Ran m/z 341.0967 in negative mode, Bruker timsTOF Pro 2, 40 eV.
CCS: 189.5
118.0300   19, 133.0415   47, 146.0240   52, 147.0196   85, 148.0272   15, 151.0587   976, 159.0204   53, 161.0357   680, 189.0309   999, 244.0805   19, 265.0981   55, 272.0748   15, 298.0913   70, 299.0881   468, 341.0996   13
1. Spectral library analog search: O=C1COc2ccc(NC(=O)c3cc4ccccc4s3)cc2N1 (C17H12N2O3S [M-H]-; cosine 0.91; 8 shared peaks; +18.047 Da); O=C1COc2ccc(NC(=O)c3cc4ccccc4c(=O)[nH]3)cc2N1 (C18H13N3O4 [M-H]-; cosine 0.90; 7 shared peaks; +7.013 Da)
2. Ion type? [M-H]-
3. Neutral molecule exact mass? 342.1038
4. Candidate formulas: C18H18N2O3S (+0.5 ppm), C12H24Cl2N4OS (-2.4 ppm), C16H23O4PS (-4.4 ppm), C14H18N2O8 (-6.8 ppm), C13H24FO5PS (-7.7 ppm); 84 CHNOPSFCl formulas within 10 ppm
5. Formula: C18H18N2O3S
6. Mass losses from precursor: CHNO (isocyanic acid) to 298.0913
7. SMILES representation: O=C1COc2ccc(NC(=O)c3cc4c(s3)CCCCC4)cc2N1
8. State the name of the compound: N-(3-oxo-3,4-dihydro-2H-1,4-benzoxazin-6-yl)-4H,5H,6H,7H,8H-cyclohepta[b]thiophene-2-carboxamide
